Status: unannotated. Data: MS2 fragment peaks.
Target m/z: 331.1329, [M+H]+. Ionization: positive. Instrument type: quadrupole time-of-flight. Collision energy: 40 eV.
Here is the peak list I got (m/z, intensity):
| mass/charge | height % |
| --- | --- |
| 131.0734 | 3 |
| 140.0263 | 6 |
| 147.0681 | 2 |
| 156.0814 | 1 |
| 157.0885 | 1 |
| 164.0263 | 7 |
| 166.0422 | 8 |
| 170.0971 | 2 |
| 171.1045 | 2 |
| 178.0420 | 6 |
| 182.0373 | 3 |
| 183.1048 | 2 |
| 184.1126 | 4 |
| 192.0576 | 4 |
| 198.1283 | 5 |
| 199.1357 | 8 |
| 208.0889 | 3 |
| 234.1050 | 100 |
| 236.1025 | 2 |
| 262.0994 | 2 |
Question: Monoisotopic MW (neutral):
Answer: 330.1247
Question: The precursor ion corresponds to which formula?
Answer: C17H20ClN4O+
Question: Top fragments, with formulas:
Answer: 234.1050 C14H17ClN+; 199.1357 C14H17N+; 198.1283 C14H16N+; 184.1126 C13H14N+; 178.0420 C10H9ClN+; 166.0422 C9H9ClN+; 164.0263 C9H7ClN+; 140.0263 C7H7ClN+
Question: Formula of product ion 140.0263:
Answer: C7H7ClN+
Question: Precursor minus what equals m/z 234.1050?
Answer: C3H3N3O
Question: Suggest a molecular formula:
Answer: C17H19ClN4O
Question: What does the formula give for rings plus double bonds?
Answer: 10
Question: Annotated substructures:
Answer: amide; benzene ring; aryl chloride
Question: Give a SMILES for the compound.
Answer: CC(C(=O)N1CC2(CCCC2)c2cccc(Cl)c21)n1cncn1
